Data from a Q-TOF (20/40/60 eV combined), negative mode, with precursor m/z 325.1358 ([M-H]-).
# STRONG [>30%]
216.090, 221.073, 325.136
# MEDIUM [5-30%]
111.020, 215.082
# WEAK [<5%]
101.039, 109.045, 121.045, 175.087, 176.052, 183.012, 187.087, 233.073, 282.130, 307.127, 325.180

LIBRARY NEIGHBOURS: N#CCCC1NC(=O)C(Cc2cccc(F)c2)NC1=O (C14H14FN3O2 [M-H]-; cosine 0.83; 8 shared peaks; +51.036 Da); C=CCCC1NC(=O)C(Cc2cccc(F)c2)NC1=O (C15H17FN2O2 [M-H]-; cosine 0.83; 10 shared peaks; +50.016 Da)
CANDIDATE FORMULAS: C19H19FN2O2 (+0.1 ppm), C11H21ClF2N6O (-0.8 ppm), C15H15FN8 (+8.3 ppm); 41 CHNOPSFCl formulas within 10 ppm
FORMULA: C19H19FN2O2
FRAGMENTS: 221.073 C11H10FN2O2-, 216.090 C12H12N2O2-, 111.020 C4H3N2O2-
SMILES: c1c(F)cccc1CC1NC(=O)C(CCc2ccccc2)NC1=O
